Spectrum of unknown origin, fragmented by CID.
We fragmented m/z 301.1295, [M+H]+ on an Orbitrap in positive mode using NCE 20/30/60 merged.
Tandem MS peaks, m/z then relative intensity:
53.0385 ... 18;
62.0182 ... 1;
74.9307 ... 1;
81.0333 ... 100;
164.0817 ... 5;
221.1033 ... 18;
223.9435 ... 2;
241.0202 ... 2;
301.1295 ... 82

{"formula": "C15H16N4O3", "groups": "aniline nitrogen, pyridine, furan, pyrimidine", "smiles": "Cc1cnc2c(c1NCc1ccco1)c(=O)n(C)c(=O)n2C"}
